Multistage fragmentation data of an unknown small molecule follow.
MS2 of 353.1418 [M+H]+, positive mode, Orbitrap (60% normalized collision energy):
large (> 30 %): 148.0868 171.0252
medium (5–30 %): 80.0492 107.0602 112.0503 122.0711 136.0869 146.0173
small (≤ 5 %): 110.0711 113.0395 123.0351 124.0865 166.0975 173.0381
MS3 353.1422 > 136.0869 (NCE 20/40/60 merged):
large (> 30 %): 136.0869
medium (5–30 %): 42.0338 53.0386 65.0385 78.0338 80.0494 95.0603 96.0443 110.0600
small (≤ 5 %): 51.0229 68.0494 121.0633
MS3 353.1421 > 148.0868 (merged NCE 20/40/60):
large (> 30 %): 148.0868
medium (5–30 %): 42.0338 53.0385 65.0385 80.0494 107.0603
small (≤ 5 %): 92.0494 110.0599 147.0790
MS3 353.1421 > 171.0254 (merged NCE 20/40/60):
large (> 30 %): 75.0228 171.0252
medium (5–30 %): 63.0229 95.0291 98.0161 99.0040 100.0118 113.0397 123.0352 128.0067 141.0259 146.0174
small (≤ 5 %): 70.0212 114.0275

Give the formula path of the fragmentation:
C16H19F2N4O3+ -(C9H9F2NO3)-> C7H10N3+
C16H19F2N4O3+ -(C8H9F2NO3)-> C8H10N3+
C16H19F2N4O3+ -(C8H14N4O)-> C8H5F2O2+
Q: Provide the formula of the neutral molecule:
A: C16H18F2N4O3
Q: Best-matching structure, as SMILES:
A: COc1ccc(F)c(C(=O)NCC2CCC(c3n[nH]c(C)n3)O2)c1F
